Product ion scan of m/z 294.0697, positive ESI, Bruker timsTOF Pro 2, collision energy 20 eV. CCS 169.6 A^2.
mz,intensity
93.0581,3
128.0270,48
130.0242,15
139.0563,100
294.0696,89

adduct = [M+H]+
neutral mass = 293.0619
precursor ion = C15H14ClFNO2+
fragments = 139.0563 C8H8FO+
formula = C15H13ClFNO2
rdbe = 9
groups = amide; methoxy; benzene ring; aryl fluoride; aryl chloride
smiles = COc1ccc(CC(=O)Nc2cccc(Cl)c2)cc1F
name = N-(3-chlorophenyl)-2-(3-fluoro-4-methoxyphenyl)acetamide
